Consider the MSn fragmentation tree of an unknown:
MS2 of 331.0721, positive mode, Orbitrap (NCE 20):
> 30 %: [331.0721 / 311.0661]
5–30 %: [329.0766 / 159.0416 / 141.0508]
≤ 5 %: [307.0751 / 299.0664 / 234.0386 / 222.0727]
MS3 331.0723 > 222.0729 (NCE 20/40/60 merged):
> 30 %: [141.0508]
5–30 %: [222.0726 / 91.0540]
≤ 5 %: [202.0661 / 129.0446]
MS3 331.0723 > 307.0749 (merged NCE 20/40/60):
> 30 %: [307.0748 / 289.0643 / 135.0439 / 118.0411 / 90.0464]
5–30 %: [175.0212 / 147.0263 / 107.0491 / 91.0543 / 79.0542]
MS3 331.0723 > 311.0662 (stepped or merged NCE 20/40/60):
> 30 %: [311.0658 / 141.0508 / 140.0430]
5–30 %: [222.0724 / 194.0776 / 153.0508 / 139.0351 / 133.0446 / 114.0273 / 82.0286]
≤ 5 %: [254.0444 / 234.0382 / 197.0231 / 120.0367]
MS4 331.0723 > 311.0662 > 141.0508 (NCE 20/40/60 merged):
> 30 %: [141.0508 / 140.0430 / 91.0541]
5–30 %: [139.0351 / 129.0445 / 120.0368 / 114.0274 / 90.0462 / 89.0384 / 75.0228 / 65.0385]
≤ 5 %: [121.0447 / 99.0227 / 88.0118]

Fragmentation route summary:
C14H14F3N2O2S+ -(FH)-> C14H13F2N2O2S+ -(C6H6N2O2S)-> C8H7F2+
ADDUCT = [M+H]+
FORMULA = C14H13F3N2O2S
SMILES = Cn1c(SCc2cccc(C(F)(F)F)c2)cc(=O)n(C)c1=O
